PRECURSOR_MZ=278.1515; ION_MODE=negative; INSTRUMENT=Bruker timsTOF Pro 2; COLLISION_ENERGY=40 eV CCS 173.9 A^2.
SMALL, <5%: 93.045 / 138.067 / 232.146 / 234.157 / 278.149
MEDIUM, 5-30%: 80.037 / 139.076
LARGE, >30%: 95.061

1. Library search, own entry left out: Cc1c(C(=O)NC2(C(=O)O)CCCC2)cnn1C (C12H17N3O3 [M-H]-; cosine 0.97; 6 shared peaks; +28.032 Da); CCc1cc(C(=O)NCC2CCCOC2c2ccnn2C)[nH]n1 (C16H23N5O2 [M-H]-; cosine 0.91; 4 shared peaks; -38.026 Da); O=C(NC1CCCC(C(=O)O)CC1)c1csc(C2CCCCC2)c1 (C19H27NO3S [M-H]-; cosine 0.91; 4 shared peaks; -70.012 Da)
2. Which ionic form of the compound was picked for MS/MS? [M-H]-
3. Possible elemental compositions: C14H21N3O3 (+1.7 ppm), C11H22FN3O4 (-2.4 ppm), C9H22ClN7O (+4.8 ppm), C14H21F4N (-8.0 ppm), C14H24ClF2N (+8.0 ppm); 10 CHNOPSFCl formulas within 10 ppm
4. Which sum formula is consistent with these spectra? C14H21N3O3
5. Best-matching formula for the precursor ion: C14H20N3O3-
6. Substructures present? carboxylic acid; amide; pyrazole
7. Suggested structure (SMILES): Cc1c(C(=O)NC2(C(=O)O)CCCCCC2)cnn1C
